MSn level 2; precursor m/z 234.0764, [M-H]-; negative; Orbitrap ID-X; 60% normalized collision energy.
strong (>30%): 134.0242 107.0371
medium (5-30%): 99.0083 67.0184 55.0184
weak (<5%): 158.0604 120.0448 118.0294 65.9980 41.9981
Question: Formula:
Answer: C12H13NO4
Question: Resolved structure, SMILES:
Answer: COc1ccccc1N1CC(C(=O)O)CC1=O
